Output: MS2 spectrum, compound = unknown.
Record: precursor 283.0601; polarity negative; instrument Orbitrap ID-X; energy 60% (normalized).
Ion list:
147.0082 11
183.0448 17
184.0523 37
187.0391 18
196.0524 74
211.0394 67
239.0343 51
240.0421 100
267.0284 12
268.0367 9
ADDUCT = [M-H]-
PRECURSOR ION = C16H11O5-
FORMULA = C16H12O5
GROUPS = phenol; methoxy; benzene ring
SMILES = COc1cc2c(=O)c(-c3ccc(O)cc3)coc2cc1O
NAME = Glycitein
REPORTED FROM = Pueraria montana, Glycine max, Trifolium pratense
